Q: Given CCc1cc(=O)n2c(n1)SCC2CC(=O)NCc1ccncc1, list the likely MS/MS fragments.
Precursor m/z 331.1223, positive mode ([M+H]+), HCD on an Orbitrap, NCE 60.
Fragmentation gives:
Peak m/z	RA	annotation
65.0384	5
92.0492	100	C6H6N+
93.0571	4	C6H7N+
108.0807	3
136.0755	48
140.0163	6	C6H6NOS+
162.0787	4	C9H10N2O+
171.0261	2
175.0865	12	C10H11N2O+
181.0430	5	C8H9N2OS+
195.0586	28	C9H11N2OS+
223.0537	4	C10H11N2O2S+
